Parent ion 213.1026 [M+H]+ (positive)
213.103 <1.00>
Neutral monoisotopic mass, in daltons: 212.0950
Give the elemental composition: C13H12N2O
Which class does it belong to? Alkaloids and derivatives > Harmala alkaloids
Natural-product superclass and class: Alkaloids > Tryptophan alkaloids > Carboline alkaloids
Deduced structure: COc1ccc2c(c1)[nH]c1c(C)nccc12
Which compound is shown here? Harmine
Family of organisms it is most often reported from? Nitrariaceae
Instrument: Orbitrap ID-X
Energy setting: 20% (normalized)
